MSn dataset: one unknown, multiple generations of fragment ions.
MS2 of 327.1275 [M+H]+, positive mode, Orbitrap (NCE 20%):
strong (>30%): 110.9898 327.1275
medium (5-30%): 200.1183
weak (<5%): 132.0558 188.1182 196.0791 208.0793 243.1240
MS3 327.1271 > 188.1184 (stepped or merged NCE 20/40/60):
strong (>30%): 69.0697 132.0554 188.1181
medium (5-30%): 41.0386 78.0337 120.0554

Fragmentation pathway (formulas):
C17H19N4OS+ -(C6H5NOS)-> C11H14N3+
Determine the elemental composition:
C17H18N4OS
Which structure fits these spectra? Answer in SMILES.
N#Cc1cccnc1N1CCC(CNC(=O)c2cccs2)CC1
